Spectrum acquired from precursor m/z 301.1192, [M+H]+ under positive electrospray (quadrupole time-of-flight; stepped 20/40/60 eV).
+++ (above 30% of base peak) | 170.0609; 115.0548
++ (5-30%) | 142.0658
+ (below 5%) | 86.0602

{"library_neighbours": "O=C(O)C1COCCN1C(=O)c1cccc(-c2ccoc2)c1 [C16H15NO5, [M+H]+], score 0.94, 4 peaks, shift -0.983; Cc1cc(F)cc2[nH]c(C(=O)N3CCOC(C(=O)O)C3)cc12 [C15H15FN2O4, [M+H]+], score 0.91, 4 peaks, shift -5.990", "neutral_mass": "300.1110", "formula": "C16H16N2O4", "smiles": "O=C(O)C1COCCN1C(=O)c1ccc(-c2ccccc2)[nH]1", "name": "4-(5-phenyl-1H-pyrrole-2-carbonyl)morpholine-3-carboxylic acid"}
